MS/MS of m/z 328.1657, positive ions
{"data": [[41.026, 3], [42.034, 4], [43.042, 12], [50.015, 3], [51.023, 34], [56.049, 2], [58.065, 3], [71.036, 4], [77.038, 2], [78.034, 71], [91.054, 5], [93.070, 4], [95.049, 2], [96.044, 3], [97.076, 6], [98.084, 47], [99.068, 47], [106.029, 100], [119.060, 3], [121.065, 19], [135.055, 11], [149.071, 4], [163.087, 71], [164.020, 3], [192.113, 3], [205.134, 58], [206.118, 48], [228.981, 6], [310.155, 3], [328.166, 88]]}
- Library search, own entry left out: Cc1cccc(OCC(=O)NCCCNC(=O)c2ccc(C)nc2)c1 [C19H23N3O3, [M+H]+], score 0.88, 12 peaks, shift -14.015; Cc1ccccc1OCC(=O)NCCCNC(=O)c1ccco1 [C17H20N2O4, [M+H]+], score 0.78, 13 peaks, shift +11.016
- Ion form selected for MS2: [M+H]+
- Assigned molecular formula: C18H21N3O3
- Formula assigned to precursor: C18H22N3O3+
- Canonical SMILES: Cc1ccc(OCC(=O)NCCCNC(=O)c2cccnc2)cc1
- Which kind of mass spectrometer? Orbitrap ID-X, MSn scans merged into one pseudo-MS2
- Energy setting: stepped or merged NCE 20/30/40/60
